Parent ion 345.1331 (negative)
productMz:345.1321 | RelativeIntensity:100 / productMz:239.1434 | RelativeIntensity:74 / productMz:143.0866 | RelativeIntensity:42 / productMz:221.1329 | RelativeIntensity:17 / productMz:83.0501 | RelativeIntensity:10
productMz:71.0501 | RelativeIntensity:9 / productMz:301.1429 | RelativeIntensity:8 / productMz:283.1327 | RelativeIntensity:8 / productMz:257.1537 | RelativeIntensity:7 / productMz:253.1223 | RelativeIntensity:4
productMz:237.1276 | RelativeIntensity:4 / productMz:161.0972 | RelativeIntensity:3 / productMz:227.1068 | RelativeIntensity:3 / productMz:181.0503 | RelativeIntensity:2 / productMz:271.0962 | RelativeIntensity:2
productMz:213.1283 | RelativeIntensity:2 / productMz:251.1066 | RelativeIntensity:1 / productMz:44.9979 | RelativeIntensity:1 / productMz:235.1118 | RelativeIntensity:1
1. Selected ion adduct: [M-H]-
2. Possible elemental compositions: C11H25F2N4O2PS (0.0 ppm), C19H22O6 (-3.6 ppm), C11H24ClFN4O5 (-4.5 ppm); 35 CHNOPSFCl formulas within 5 ppm
3. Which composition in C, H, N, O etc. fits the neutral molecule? C19H22O6
4. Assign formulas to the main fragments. 301.1429 C18H21O4-, 283.1327 C18H19O3-, 257.1537 C17H21O2-, 239.1434 C17H19O-, 221.1329 C17H17-, 143.0866 C11H11-, 83.0501 C5H7O-, 71.0501 C4H7O-
5. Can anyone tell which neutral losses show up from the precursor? CO2 (carbon dioxide) to 301.1429
6. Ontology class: Prenol lipids / Diterpenoids
7. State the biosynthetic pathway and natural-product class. Terpenoids > Diterpenoids > Gibberellins
8. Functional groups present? carboxylic acid; lactone; alcohol
9. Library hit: Gibberellins
10. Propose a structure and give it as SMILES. C1C2(O)CCC3C1(CC2=C)C(C(=O)O)C1C32C=CC(O)C1(C)C(=O)O2
11. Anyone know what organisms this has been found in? Prunus persica, Prunus davidiana, Prunus cerasus, Prunus avium and 21 more
12. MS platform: Orbitrap ID-X
13. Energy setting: NCE 20
